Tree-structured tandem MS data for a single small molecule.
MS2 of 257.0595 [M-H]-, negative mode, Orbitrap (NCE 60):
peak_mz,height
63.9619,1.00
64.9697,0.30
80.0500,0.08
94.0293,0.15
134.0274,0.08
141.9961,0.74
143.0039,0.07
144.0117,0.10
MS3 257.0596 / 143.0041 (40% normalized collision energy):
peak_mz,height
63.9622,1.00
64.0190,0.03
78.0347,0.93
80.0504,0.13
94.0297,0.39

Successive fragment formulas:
C10H13N2O4S-, minus C5H8NO2 gives C5H5NO2S-
formula: C10H14N2O4S
smiles: Cn1cc(S(=O)(=O)N2CCCC2)cc1C(=O)O
